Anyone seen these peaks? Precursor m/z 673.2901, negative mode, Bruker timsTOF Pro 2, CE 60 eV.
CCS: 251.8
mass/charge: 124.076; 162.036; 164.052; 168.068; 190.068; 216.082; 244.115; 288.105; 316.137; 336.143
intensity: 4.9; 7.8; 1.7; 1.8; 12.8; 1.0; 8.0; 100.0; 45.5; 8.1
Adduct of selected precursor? [2M-H]-. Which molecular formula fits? C18H21F2NO3. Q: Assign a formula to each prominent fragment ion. 162.036 C9H5FNO-; 124.076 C7H10NO-. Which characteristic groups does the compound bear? carboxylic acid; amide; benzene ring; aryl fluoride. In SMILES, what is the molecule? O=C(O)C1CCC(NC(=O)C2(c3c(F)cccc3F)CCC2)CC1. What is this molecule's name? 4-[1-(2,6-difluorophenyl)cyclobutaneamido]cyclohexane-1-carboxylic acid.
